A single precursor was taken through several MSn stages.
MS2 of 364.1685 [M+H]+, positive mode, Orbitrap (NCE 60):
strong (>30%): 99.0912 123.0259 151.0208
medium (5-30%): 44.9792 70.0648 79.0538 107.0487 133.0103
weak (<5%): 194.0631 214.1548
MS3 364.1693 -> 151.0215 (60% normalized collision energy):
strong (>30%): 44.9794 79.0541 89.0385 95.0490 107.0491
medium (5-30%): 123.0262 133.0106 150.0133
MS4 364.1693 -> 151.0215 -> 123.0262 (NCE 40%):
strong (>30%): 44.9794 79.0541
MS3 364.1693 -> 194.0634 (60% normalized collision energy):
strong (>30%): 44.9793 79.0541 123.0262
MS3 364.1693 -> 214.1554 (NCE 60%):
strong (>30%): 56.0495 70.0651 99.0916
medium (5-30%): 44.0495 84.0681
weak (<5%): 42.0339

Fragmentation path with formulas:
C18H26N3O3S+ -(C10H19N3O2)-> C8H7OS+ -(CO)-> C7H7S+
C18H26N3O3S+ -(C8H14N2O2)-> C10H12NOS+
C18H26N3O3S+ -(C8H6OS)-> C10H20N3O2+
{"formula": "C18H25N3O3S", "smiles": "O=C(CN1CCN(C(=O)C2CC2c2ccsc2)CC1)N1CCOCC1", "name": "rac-1-(morpholin-4-yl)-2-{4-[(1R,2R)-2-(thiophen-3-yl)cyclopropanecarbonyl]piperazin-1-yl}ethan-1-one"}
